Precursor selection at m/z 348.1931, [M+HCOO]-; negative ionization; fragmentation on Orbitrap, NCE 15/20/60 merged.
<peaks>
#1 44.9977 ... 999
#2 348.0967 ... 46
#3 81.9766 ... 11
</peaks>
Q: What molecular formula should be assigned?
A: C17H25N3O2
Q: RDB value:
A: 7
Q: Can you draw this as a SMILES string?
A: C1CCCC(C2CC2NC(=O)NCc2cnccc2OC)C1
